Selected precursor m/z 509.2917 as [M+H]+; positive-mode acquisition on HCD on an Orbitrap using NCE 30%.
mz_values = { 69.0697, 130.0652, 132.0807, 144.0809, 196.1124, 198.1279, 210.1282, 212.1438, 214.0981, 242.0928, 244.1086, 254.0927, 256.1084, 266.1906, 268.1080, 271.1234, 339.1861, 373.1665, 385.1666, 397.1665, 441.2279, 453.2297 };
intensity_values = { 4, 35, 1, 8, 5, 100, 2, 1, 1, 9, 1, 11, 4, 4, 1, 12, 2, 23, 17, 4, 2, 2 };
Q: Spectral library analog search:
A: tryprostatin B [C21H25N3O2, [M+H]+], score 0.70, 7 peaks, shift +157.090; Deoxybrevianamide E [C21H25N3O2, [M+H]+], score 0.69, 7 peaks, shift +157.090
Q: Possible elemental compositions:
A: C29H45FO2S2 (-0.2 ppm), C32H36N4O2 (+1.2 ppm), C24H46ClF4O2P (-3.1 ppm), C31H40O6 (+3.8 ppm), C21H44N6O4S2 (-4.2 ppm); 85 CHNOPSFCl formulas within 5 ppm
Q: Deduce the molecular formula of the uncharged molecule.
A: C32H36N4O2
Q: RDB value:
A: 17
Q: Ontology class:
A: Organoheterocyclic compounds > Indoles and derivatives > Pyrroloindoles
Q: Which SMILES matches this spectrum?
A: C=CC(C)(C)C12CC3C(=O)N4C(CC5(C(C)(C)C=C)c6ccccc6NC45)C(=O)N3C1Nc1ccccc12
Q: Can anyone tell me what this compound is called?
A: Amauromine
